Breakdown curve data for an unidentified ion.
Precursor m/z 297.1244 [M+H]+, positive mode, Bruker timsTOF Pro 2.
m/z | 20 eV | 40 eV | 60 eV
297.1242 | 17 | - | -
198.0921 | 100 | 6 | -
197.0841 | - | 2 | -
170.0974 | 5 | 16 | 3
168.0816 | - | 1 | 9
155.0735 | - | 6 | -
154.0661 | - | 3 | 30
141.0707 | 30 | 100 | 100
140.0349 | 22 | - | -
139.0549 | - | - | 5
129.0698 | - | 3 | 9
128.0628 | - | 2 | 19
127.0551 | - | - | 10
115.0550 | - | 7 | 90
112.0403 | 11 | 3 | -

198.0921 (C13H12NO+) rules the low-energy spectrum, and 141.0707 (C11H9+) rules the high-energy one.
Fragments	198.0921 C13H12NO+; 170.0974 C12H12N+; 154.0661 C11H8N+; 141.0707 C11H9+; 140.0349 C6H6NO3+; 128.0628 C10H8+; 112.0403 C5H6NO2+
Formula	C17H16N2O3
Smiles	Cc1cc(OCC(=O)N(C)c2cccc3ccccc23)no1
